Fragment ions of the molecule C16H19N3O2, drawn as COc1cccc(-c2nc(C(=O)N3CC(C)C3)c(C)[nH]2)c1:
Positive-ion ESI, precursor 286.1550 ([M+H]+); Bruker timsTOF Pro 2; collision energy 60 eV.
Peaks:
abundant (>30%):
174.056 172.064 [C10H8N2O+] 160.076 146.060 144.069 [C9H8N2+] 134.061 133.065 119.050 117.058 77.039 [C6H5+]
less abundant (5-30%):
200.058 [C11H8N2O2+] 143.061 [C9H7N2+]
CCS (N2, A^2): 172.8
